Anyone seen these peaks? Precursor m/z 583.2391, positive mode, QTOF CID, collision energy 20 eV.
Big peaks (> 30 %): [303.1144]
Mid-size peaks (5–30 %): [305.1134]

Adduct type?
[2M+Na]+
Top-ranked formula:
C14H20N2O2S
